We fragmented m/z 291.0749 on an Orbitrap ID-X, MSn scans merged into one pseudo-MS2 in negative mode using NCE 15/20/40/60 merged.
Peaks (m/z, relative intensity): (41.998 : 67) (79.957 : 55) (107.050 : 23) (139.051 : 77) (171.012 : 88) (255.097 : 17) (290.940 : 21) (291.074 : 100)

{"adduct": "[M+Cl]-", "neutral_mass": "256.1059", "precursor_ion": "C11H16ClN2O5-", "fragments": "255.097 C11H15N2O5-; 139.051 C6H7N2O2-; 41.998 CNO-", "neutral_losses": "ClH (hydrogen chloride) to 255.097", "diagnostic_ions": "41.998 = cyanate", "formula": "C11H16N2O5", "rdbe": "5", "class": "Nucleosides, nucleotides, and analogues > Pyrimidine nucleosides > Pyrimidine 2-deoxyribonucleosides", "groups": "alcohol, pyrimidine", "smiles": "C1(CO)OC(n2cc(CC)c(=O)[nH]c2=O)CC1O", "name": "edoxudine"}
